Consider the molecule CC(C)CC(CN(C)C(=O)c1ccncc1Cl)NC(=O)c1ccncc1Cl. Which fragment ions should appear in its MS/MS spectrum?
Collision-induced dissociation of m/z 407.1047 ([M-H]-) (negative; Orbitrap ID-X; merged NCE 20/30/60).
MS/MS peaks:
111.9954 100
169.0166 38
183.0116 10
407.1044 76
